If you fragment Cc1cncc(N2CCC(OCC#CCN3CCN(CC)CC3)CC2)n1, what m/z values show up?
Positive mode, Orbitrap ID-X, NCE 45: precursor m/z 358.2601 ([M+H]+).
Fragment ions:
122.0711/100 [C6H8N3+] 127.1228/54 [C7H15N2+] 176.1181/52 [C10H14N3+] 84.0806/25 [C5H10N+] 70.0650/22 [C4H8N+] 358.2596/14 [C20H32N5O+] 148.0868/13 [C8H10N3+] 72.0806/11 [C4H10N+]
